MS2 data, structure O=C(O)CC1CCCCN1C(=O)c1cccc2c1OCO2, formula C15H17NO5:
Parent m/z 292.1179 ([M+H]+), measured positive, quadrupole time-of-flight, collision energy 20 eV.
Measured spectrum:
high: 149.025 [C8H5O3+],232.098 [C13H14NO3+] | mid: 84.082 [C5H10N+],274.108 [C15H16NO4+],292.119 [C15H18NO5+] | low: 126.092 [C7H12NO+]
